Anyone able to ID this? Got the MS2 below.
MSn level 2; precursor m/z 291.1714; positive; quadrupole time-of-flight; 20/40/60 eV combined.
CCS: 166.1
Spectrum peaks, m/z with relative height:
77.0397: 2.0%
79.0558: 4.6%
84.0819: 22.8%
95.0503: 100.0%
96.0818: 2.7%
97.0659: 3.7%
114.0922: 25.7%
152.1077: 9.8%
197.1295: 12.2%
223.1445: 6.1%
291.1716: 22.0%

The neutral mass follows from [M+H]+ as 291.1714 - 1.0073 = 290.1641 Da.
Mass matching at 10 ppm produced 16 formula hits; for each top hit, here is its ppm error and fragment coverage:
C9H22N8OS +1.4 ppm, 100%
C16H22N2O3 +3.7 ppm, 100%
C10H23N6O2P +7.3 ppm, 100%
C11H20F2N6O -8.8 ppm, 100%
Rather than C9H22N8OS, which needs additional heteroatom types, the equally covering C16H22N2O3 is selected (+3.7 ppm, RDBE 7).
Assign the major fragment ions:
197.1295 C10H17N2O2+, loss of C6H6O
152.1077 C9H14NO+, loss of C7H9NO2
114.0922 C6H12NO+, loss of C10H11NO2
95.0503 C6H7O+, loss of C10H16N2O2
84.0819 C5H10N+, loss of C11H13NO3
Proposed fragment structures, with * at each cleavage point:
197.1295 *N(C(=O)NC1CC2CCC1O2)C1CC1
152.1077 *N(C1CC1)C(C)c1ccco1
114.0922 *NC1CC2CCC1O2
95.0503 *C(C)c1ccco1
The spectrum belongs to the C16H22N2O3 compound CC(c1ccco1)N(C(=O)NC1CC2CCC1O2)C1CC1.
